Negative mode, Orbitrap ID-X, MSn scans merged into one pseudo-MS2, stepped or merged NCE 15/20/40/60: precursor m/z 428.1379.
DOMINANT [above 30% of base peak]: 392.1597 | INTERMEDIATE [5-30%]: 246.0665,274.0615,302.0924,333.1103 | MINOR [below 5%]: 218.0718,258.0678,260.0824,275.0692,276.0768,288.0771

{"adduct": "[M+Cl]-", "neutral_mass": "393.1689", "fragments": "392.1597 C22H22N3O4-, 302.0924 C18H12N3O2-, 288.0771 C17H10N3O2-, 274.0615 C16H8N3O2-, 246.0665 C15H8N3O-", "formula": "C22H23N3O4", "class": "Diazanaphthalenes / Benzodiazines", "groups": "methoxy; aniline nitrogen; benzene ring; pyrimidine; alkyne", "name": "Erlotinib", "smiles": "C#Cc1cccc(Nc2ncnc3cc(OCCOC)c(OCCOC)cc23)c1"}
